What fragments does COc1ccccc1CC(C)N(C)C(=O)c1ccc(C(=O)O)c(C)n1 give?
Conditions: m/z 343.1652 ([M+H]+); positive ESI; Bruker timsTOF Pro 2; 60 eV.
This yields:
77.039 6
90.034 2
91.055 100
93.070 5
115.055 5
118.029 4
119.049 3
121.065 54
134.073 3
136.040 4
177.066 2
